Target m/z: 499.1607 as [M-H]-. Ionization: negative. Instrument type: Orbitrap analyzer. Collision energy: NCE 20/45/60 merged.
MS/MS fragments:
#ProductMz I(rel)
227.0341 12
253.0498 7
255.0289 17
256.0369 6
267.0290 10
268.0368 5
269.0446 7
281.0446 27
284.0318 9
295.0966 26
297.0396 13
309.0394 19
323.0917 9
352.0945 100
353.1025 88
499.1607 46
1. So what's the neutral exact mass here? 500.1682
2. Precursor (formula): C26H27O10-
3. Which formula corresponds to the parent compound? C26H28O10
4. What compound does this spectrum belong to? Baohuoside II
5. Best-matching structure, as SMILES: CC(C)=CCc1c(O)cc(O)c2c(=O)c(OC3OC(C)C(O)C(O)C3O)c(-c3ccc(O)cc3)oc12
